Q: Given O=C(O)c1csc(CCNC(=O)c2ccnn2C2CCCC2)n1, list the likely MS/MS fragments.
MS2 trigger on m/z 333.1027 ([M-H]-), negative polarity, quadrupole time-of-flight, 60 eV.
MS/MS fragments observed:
134.0367 (999) <C6H4N3O-> | 202.0981 (406) | 65.9982 (347) | 67.0300 (204) <C3H3N2-> | 108.0820 (66) | 133.0402 (39) <C7H5N2O-> | 67.0336 (34) | 119.0236 (24) <C6H3N2O->
